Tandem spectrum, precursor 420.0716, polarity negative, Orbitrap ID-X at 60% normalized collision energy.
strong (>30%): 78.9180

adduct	[M-H]-
formula	C22H20BrN3O
rdbe	14
smiles	c1cc2c(c3ccccc13)CC(C)(C)N=C2NNC(=O)c1ccc(Br)cc1
